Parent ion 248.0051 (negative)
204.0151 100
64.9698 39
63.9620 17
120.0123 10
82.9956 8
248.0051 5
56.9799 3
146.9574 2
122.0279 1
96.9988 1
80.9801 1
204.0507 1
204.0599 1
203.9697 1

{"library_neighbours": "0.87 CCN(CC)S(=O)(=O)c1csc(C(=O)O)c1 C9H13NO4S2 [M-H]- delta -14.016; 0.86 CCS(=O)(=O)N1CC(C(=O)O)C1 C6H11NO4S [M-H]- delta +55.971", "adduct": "[M-H]-", "formula": "C8H11NO4S2", "smiles": "CCCNS(=O)(=O)c1csc(C(=O)O)c1", "name": "4-(propylsulfamoyl)thiophene-2-carboxylic acid", "instrument": "Orbitrap ID-X", "collision_energy": "merged NCE 15/20/60"}
